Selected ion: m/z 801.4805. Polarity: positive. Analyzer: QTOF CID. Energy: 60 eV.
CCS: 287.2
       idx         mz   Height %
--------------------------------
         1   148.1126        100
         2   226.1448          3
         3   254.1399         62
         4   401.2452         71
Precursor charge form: [2M+H]+
Which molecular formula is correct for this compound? C23H32N2O4
Structural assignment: CCCc1ccc(N2CC(C(=O)N3CCOCC4(CCOCC4)C3)CC2=O)cc1
